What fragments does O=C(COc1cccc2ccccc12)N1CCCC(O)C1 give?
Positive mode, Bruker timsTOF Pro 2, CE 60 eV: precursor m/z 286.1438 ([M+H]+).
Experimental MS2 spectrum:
strong (>30%): 68.0498 [C4H6N+] 82.0651 [C5H8N+] 83.0725 [C5H9N+] 84.0807 [C5H10N+] 127.0547 [C10H7+] 128.0625 [C10H8+] 129.0696 [C10H9+]
medium (5-30%): 100.0763 [C5H10NO+] 115.0545 [C9H7+] 116.0620 [C9H8+] 126.0914 [C7H12NO+] 144.0574 [C10H8O+]
